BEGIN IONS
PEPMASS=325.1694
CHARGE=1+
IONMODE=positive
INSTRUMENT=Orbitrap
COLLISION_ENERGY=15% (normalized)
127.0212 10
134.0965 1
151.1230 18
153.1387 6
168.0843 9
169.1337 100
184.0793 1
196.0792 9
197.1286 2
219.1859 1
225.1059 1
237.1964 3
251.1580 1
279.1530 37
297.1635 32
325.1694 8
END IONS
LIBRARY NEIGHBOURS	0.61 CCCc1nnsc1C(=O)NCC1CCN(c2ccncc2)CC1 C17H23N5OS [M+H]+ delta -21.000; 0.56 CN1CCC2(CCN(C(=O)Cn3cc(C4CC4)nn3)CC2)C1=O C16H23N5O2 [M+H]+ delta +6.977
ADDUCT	[M+H]+
CANDIDATE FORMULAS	C15H24N4O2S (+0.4 ppm), C10H25ClN8S (+3.0 ppm), C10H19F3N8O (-3.9 ppm), C14H28O6S (+4.5 ppm), C12H22F6N2O (-4.7 ppm); 15 CHNOPSFCl formulas within 5 ppm
FORMULA	C15H24N4O2S
SMILES	CCCc1nnsc1C(=O)N1CCN(CC(O)C2CC2)CC1
